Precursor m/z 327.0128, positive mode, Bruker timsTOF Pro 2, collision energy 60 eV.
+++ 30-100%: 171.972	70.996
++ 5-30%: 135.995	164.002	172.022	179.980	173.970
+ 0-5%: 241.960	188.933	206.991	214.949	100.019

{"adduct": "[M+H]+", "neutral_mass": "326.0047", "candidate_formulas": "C14H12Cl2N2OS (+2.4 ppm), C6H10ClF3N4O4S (-2.5 ppm), C11H7ClF4N2O3 (-8.0 ppm); 112 CHNOPSFCl formulas within 10 ppm", "formula": "C14H12Cl2N2OS", "rdbe": "9", "smiles": "O=C(Cc1csc(-c2ccc(Cl)cc2Cl)n1)NC1CC1"}
